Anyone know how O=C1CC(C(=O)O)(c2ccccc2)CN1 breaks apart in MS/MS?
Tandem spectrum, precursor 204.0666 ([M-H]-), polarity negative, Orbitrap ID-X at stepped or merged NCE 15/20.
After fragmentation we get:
160.0763 7 C10H10NO-
158.0604 9 C10H8NO-
41.9981 100 CNO-
